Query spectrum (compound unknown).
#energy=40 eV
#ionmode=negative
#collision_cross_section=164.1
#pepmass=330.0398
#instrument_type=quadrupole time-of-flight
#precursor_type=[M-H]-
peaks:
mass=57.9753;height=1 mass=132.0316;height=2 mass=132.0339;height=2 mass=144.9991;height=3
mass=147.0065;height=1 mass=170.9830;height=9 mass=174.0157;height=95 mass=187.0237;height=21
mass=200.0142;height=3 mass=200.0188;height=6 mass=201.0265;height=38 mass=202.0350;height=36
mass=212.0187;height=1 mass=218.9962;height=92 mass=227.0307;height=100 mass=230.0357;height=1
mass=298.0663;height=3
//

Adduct [M-H]- -> M = 330.0398 + 1.0073 = 331.0471 Da
Mass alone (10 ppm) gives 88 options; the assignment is C10H8F3N7OS, error +2.3 ppm, RDBE 9.
What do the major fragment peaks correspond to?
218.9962 C6H2F3N4S-, loss of C4H5N3O
187.0237 C6H2F3N4-, loss of C4H5N3OS
Output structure COCc1nnc(Sc2cc(C(F)(F)F)nc3ncnn23)[nH]1, formula C10H8F3N7OS.
